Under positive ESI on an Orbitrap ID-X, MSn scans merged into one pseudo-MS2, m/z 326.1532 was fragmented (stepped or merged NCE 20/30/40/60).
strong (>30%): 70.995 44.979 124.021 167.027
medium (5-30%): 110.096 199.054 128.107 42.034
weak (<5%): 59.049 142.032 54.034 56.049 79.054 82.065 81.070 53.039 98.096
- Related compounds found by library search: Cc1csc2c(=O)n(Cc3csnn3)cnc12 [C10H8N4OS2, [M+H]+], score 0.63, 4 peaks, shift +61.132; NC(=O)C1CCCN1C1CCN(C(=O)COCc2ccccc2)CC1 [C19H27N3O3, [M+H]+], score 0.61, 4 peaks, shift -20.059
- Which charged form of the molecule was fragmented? [M+H]+
- what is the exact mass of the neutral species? 325.1460
- Formula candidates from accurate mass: C15H23N3O3S (-0.3 ppm), C13H17F2N7O (-1.0 ppm), C10H24ClN7OS (+2.4 ppm); 16 CHNOPSFCl formulas within 5 ppm
- MolecularFormula: C15H23N3O3S
- Unsaturation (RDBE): 6
- What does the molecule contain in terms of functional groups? methoxy, urea, piperidine, thiazole
- Putative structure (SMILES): COC(C)c1nc(CNC(=O)N2CCC3(CCO3)CC2)cs1
